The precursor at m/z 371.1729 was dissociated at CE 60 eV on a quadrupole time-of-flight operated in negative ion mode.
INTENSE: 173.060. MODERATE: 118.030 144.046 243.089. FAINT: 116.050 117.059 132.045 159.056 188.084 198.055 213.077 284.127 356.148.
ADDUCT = [M-H]-
FORMULA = C19H24N4O4
SMILES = N(C(=O)c1cc(C2CC2)nc2c1c(=O)[nH]n2C)C1CCC(C(=O)OCC)C1
